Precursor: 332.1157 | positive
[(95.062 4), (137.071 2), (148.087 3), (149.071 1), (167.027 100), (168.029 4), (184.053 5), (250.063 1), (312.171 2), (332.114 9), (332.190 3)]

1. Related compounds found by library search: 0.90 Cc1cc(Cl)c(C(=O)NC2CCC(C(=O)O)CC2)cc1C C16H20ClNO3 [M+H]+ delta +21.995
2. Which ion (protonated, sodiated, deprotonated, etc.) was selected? [M+H-NH3]+
3. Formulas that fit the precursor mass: C17H21ClN4O2 (-1.0 ppm), C13H22FN4O4P (-3.7 ppm), C19H21FO5 (-6.7 ppm), C15H22F2N2O3S (+8.8 ppm); 81 CHNOPSFCl formulas within 10 ppm
4. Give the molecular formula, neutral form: C17H21ClN4O2
5. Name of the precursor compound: 3-[(2-chloro-4,5-dimethylphenyl)formamido]-2-[(1-methyl-1H-pyrazol-4-yl)methyl]propanamide
6. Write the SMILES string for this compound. Cc1cc(Cl)c(C(=O)NCC(Cc2cnn(C)c2)C(N)=O)cc1C
7. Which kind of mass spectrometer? Bruker timsTOF Pro 2
8. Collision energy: 20 eV
9. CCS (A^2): 173.6
